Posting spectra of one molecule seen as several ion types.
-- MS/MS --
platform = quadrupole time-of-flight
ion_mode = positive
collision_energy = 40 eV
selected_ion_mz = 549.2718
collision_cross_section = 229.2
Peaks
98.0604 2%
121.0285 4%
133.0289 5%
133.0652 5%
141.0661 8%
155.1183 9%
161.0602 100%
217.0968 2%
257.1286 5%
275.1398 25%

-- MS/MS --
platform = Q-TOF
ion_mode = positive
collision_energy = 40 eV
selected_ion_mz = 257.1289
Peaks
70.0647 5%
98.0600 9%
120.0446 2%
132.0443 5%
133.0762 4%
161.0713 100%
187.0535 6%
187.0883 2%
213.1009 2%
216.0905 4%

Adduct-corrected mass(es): 274.1323 from 549.2718 as [2M+H]+, 274.1322 from 257.1289 as [M+H-H2O]+.
Q: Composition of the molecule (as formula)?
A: C15H18N2O3
Q: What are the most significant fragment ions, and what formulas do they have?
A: from the [2M+H]+ precursor, 275.1398 C15H19N2O3+, 257.1286 C15H17N2O2+, 161.0602 C10H9O2+, 141.0661 C6H9N2O2+, 133.0652 C9H9O+
Q: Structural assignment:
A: C=CCOc1ccccc1C(=O)NCC1CCC(=O)N1
Q: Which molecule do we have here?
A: N-{[(2S)-5-oxopyrrolidin-2-yl]methyl}-2-(prop-2-en-1-yloxy)benzamide
